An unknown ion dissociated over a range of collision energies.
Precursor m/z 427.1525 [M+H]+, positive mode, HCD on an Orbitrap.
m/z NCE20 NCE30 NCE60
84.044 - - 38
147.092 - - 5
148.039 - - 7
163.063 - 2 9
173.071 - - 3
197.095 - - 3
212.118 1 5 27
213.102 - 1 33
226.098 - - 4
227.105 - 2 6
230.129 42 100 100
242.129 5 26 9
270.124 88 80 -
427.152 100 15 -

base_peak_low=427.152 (C22H24ClN4O3+); base_peak_high=230.129 (C13H16N3O+)
{"fragments": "270.124 C15H16N3O2+, 242.129 C14H16N3O+, 230.129 C13H16N3O+, 213.102 C13H13N2O+, 212.118 C13H14N3+", "formula": "C22H23ClN4O3", "smiles": "COc1ccc(NC(=O)Cn2c(Nc3cc(C)cc(C)c3)nc(C)cc2=O)cc1Cl"}
